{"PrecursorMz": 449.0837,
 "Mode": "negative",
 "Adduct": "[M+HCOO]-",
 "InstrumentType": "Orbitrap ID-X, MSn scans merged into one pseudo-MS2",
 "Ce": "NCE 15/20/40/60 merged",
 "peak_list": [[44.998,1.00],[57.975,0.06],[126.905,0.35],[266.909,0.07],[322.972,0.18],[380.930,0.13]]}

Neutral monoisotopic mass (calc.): 404.0848. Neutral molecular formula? C18H21BrN4O2. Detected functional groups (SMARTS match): amide, benzene ring, imidazole, aryl bromide. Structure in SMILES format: CCC(=O)NCc1nc2c(n1C)CN(C(=O)c1cccc(Br)c1)CC2. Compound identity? N-{[5-(3-BROMOBENZOYL)-3-METHYL-3H,4H,5H,6H,7H-IMIDAZO[4,5-C]PYRIDIN-2-YL]METHYL}PROPANAMIDE.
